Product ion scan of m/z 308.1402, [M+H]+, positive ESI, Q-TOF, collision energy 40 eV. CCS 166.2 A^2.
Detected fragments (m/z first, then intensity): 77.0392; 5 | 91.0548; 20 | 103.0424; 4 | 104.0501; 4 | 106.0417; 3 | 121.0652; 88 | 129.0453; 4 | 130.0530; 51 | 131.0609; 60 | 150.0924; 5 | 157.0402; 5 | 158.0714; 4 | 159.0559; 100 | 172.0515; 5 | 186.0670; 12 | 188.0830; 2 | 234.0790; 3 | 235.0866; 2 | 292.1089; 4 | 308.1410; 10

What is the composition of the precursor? C18H18N3O2+
Substructure-indicative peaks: 91.0548 = benzyl/tropylium, 77.0392 = phenyl
Write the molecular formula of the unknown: C18H17N3O2
Total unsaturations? 12
List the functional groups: amide; methoxy; benzene ring; pyridine
Annotated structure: COc1cccc(CN(C)C(=O)c2ccnc3ccncc23)c1
